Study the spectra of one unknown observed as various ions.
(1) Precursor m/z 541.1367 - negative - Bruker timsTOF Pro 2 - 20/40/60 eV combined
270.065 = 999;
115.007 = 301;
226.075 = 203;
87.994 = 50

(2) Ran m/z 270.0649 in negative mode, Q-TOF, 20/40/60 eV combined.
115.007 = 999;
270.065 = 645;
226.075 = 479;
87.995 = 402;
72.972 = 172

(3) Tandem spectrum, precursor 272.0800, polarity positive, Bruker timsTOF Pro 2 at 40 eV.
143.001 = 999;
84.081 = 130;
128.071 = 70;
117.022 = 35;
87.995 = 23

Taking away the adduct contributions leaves 271.0720 from 541.1367 as [2M-H]-; 271.0722 from 270.0649 as [M-H]-; 271.0727 from 272.0800 as [M+H]+.
FORMULA: C11H14ClN3O3
FRAGMENTS: from the [2M-H]- precursor, 270.065 C11H13ClN3O3-, 226.075 C10H13ClN3O-, 115.007 C4H4ClN2-
SMILES: Cn1ncc(Cl)c1C(=O)N1CCCC(C(=O)O)C1
